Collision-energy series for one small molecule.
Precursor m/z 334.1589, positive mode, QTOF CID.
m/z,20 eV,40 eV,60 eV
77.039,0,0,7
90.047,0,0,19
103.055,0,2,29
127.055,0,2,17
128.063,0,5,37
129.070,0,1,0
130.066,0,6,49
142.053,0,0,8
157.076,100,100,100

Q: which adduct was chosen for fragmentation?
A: [M+H]+
Q: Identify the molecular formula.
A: C17H23N3O2S
Q: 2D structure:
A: CC(C(=O)NC(C)(C)C)S(=O)Cc1ccc(-n2cccn2)cc1
